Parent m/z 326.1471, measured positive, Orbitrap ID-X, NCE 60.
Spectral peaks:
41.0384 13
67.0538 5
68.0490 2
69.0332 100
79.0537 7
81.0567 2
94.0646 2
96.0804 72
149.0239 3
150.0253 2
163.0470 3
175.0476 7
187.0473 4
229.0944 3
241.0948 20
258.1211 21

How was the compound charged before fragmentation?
[M+H]+
Formulas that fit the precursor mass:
C16H18F3N3O (-1.1 ppm), C11H24FN5OS2 (-2.5 ppm), C12H25FN3O2PS (+2.8 ppm), C11H21F2N5O2S (+4.4 ppm), C13H19F4N3O2 (-4.7 ppm); 19 CHNOPSFCl formulas within 5 ppm
What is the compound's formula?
C16H18F3N3O
Fragment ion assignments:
258.1211 C12H15F3N3+; 241.0948 C12H12F3N2+; 96.0804 C6H10N+; 69.0332 C4H5O+; 41.0384 C3H5+
SMILES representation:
O=C(C1CC1)N1CCC2CN(c3ccc(C(F)(F)F)cn3)CC21
